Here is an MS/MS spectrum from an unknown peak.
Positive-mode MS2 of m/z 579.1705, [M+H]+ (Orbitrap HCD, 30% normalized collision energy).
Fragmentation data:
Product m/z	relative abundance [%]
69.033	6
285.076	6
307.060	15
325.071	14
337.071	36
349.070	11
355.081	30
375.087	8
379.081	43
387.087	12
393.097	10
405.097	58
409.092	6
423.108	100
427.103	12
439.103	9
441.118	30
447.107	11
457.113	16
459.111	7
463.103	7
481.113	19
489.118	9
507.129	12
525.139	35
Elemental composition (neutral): C27H30O14. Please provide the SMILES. CC1OC(c2c(O)c(C3OC(CO)C(O)C(O)C3O)c3oc(-c4ccc(O)cc4)cc(=O)c3c2O)C(O)C(O)C1O. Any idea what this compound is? Isoviolanthin. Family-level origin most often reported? Marattiaceae.
